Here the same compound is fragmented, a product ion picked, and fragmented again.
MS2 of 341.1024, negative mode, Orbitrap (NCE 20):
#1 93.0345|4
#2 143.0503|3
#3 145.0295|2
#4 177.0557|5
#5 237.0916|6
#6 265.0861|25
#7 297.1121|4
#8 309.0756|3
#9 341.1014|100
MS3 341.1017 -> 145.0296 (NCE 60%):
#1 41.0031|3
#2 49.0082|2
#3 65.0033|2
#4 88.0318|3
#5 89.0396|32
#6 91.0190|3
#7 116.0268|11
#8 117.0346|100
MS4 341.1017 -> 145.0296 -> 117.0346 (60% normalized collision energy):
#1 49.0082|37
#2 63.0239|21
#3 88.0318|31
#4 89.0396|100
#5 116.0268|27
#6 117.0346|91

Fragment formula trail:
C19H17O6- -(C10H12O4)-> C9H5O2- -(CO)-> C8H5O-
Which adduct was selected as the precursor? [M-H]-. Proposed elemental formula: C19H18O6. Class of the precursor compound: 1-hydroxy-2-unsubstituted benzenoids. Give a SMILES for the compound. COC(=O)C1C(c2ccc(O)cc2)C(C(=O)O)C1c1ccc(O)cc1.
